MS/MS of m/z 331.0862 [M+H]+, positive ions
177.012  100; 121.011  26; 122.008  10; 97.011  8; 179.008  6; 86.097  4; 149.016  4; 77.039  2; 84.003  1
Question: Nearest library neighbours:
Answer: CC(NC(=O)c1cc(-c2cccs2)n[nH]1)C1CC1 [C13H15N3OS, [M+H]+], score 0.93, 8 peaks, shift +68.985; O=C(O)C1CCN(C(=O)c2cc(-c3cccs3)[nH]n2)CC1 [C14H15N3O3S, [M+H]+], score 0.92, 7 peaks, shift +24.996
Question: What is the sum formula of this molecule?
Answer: C15H14N4O3S
Question: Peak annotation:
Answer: 177.012 C8H5N2OS+; 149.016 C7H5N2S+
Question: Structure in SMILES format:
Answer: C1(N(C(=O)c2cc(-c3cccs3)n[nH]2)C2CC(=O)NC2=O)CC1
Question: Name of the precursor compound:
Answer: N-cyclopropyl-N-(2,5-dioxopyrrolidin-3-yl)-3-(thiophen-2-yl)-1H-pyrazole-5-carboxamide
Question: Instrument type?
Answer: Bruker timsTOF Pro 2
Question: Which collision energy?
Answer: 40 eV
Question: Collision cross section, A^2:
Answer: 177.0
